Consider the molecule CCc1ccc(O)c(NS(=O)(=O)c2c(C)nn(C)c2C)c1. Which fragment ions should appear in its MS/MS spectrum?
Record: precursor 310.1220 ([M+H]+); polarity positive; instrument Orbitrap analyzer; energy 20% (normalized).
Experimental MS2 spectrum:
strong (>30%): 136.076 [C8H10NO+] 137.084 [C8H11NO+] 175.054 [C6H11N2O2S+] 310.122 [C14H20N3O3S+]
medium (5-30%): 111.092 [C6H11N2+] 173.038 [C6H9N2O2S+]
weak (<5%): 110.084 [C6H10N2+] 157.043 [C6H9N2OS+] 214.053
